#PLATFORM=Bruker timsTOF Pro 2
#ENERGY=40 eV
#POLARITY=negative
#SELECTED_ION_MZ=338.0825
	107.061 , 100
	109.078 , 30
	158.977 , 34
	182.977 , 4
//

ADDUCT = [M-H]-
CANDIDATE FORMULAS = C16H19Cl2N3O (-2.2 ppm), C12H11F6N5 (-6.2 ppm), C18H17N3S2 (+10.0 ppm); 85 CHNOPSFCl formulas within 10 ppm
FORMULA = C16H19Cl2N3O
FRAGMENTS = 182.977 C9H5Cl2-, 158.977 C7H5Cl2-, 109.078 C6H9N2-, 107.061 C6H7N2-
SMILES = N#CC1CCN(C(=O)NCCCc2ccc(Cl)c(Cl)c2)CC1
